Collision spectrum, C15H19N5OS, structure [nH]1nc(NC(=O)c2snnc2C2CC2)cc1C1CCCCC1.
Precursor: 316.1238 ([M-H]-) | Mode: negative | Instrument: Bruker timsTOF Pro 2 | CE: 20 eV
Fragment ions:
97.012:84;190.099:1000 "C10H12N3O-";228.151:74;316.124:345 "C15H18N5OS-"
